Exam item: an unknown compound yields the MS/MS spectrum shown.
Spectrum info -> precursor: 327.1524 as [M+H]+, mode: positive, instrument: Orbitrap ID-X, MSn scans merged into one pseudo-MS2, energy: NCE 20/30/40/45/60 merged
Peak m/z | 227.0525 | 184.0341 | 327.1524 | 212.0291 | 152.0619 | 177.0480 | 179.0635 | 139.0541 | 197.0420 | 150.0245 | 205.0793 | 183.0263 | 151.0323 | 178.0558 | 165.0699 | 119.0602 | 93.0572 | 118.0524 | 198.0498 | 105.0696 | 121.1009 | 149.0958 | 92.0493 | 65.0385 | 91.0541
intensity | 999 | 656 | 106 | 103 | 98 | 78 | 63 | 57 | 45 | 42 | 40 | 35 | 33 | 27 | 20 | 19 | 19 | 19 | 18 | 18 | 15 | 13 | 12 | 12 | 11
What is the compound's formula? C19H22N2OS
Proposed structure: CN1CCN(C(=O)c2ccccc2Sc2ccc(C)cc2)CC1
